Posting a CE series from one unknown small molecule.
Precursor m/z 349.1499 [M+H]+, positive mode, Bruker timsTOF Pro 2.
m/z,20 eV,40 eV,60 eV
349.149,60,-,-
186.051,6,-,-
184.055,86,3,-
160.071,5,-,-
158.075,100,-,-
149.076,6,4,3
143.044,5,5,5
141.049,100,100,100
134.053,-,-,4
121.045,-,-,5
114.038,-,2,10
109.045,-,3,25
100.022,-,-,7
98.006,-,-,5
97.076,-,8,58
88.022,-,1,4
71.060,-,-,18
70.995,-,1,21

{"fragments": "184.055 C7H10N3OS+; 158.075 C6H12N3S+; 141.049 C6H9N2S+; 109.045 C7H6F+; 97.076 C5H9N2+; 71.060 C3H7N2+", "formula": "C17H21FN4OS", "smiles": "CN(C)c1nc(CNC(=O)NCC2(c3ccccc3F)CC2)cs1"}
